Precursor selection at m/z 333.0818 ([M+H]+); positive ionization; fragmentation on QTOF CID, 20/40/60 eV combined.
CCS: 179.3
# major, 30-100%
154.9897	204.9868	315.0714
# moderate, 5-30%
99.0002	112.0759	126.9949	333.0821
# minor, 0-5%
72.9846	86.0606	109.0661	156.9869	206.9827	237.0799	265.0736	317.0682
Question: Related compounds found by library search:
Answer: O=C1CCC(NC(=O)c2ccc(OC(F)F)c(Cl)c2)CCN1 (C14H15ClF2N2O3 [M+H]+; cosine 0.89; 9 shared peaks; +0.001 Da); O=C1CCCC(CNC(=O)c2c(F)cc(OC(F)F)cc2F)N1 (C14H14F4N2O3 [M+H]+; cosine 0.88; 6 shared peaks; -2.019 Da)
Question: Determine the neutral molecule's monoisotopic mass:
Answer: 332.0739
Question: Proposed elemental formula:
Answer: C14H15ClF2N2O3
Question: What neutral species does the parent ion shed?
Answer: H2O (water) to 315.0714
Question: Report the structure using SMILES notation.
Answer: O=C1CCCC(CNC(=O)c2ccc(OC(F)F)c(Cl)c2)N1
